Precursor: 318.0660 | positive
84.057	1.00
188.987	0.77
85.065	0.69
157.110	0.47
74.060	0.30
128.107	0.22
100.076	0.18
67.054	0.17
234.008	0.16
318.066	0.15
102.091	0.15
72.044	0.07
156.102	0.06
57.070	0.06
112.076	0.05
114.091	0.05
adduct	[M+H]+
formula	C14H17Cl2NO3
fragments	188.987 C8H7Cl2O+; 157.110 C8H15NO2+; 85.065 C5H9O+; 84.057 C5H8O+; 74.060 C3H8NO+
groups	amide; benzene ring; aryl chloride
smiles	c1(OC(C)C(=O)NCC2CCCO2)ccc(Cl)cc1Cl
instrument	Orbitrap ID-X
collision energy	NCE 30%
